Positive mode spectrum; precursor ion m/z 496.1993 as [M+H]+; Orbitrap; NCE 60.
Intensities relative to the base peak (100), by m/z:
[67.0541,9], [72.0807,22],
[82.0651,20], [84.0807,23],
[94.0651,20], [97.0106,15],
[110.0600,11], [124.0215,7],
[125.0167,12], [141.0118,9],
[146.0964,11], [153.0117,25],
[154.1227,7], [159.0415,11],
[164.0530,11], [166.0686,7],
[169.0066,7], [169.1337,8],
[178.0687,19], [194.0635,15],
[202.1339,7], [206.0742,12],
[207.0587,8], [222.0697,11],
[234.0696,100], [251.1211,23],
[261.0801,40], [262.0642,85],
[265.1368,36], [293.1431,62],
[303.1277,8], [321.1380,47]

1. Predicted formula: C23H28F3N5O2S
2. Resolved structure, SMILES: c1(C(F)(F)F)ccc(CNC(=O)CSc2ccc(N3CCCC(C(=O)NCCC)C3)nn2)cc1
